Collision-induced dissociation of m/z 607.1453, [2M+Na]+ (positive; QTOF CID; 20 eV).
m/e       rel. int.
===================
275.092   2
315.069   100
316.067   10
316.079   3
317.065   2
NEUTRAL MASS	292.0794
FORMULA	C13H13FN4OS
